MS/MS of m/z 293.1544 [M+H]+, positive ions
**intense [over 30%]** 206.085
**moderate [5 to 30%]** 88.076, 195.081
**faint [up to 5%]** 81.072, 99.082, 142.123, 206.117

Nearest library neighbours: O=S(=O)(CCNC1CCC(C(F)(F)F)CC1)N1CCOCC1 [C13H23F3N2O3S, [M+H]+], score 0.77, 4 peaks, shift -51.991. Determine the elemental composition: C12H24N2O4S. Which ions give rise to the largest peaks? 206.085 C8H16NO3S+; 195.081 C6H15N2O3S+; 142.123 C8H16NO+; 99.082 C6H11O+; 88.076 C4H10NO+. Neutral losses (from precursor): C4H9NO (morpholine) to 206.085. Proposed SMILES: CC(C)CCC(=O)NCCS(=O)(=O)N1CCOCC1. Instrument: Bruker timsTOF Pro 2. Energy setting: 20 eV. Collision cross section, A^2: 168.3.
